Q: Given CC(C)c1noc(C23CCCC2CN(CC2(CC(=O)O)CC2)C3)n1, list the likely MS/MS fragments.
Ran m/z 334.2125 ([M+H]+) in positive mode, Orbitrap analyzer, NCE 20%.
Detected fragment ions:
strong (>30%): 334.212 [C18H28N3O3+]
medium (5-30%): 91.054 [C7H7+] 222.159 250.144 316.202 [C18H26N3O2+]
weak (<5%): 110.096 [C7H12N+] 174.102 [C10H12N3+] 219.032 236.059
